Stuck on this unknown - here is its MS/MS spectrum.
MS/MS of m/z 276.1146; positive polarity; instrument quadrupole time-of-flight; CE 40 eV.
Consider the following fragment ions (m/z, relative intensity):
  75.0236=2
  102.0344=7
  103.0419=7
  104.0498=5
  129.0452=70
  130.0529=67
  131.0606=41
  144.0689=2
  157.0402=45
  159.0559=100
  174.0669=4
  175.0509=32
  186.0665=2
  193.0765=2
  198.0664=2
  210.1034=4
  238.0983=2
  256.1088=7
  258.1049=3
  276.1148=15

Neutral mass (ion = [M+H]+): 276.1146 - 1.0073 = 275.1073 Da.
formula_candidates=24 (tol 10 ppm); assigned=C14H14FN3O2; error=+1.2 ppm; rdbe=9
The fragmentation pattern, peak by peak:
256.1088 C14H14N3O2+, loss of hydrogen fluoride (FH)
131.0606 C8H7N2+, loss of C6H8FNO2
130.0529 C8H6N2+, loss of C6H9FNO2
129.0452 C8H5N2+, loss of C6H10FNO2
102.0344 C4H5FNO+, loss of C10H10N2O
Compound: O=C(c1ccnc2ccncc12)N1CC(F)CC1CO; Formula: C14H14FN3O2
